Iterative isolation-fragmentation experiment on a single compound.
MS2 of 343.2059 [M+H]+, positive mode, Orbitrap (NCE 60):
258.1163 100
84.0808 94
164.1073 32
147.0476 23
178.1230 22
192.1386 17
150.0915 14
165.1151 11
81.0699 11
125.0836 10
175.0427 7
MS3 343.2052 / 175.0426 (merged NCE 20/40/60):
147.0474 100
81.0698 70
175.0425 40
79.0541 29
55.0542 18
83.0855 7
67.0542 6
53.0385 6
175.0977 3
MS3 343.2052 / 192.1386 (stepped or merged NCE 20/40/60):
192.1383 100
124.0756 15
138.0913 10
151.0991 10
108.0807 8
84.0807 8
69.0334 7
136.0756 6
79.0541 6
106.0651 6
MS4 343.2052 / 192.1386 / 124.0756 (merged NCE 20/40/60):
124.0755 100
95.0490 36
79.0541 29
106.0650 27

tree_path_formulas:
C17H31N2O3S+, minus C10H20N2 gives C7H11O3S+
C17H31N2O3S+, minus C5H13NO2S gives C12H18NO+, minus C5H8 gives C7H10NO+
Neutral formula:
C17H30N2O3S
Give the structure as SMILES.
O=C(CC1CCCS(=O)(=O)C1)N1CCCC1CN1CCCCC1
